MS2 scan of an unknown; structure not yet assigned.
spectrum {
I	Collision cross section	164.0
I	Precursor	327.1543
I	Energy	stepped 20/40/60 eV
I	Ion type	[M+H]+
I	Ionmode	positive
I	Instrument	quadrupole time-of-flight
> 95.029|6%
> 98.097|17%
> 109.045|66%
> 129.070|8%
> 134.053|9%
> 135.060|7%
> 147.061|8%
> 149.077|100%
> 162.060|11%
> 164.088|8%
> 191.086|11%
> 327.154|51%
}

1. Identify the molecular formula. C16H23FN2O2S
2. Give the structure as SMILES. N1(S(=O)(=O)N2CCCCCC2)CCCC1c1ccc(F)cc1
